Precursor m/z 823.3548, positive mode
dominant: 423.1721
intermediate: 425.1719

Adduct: [2M+Na]+
Formula: C22H28N2O3S
Instrument: Bruker timsTOF Pro 2
Collision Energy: 40 eV
Ccs: 284.1
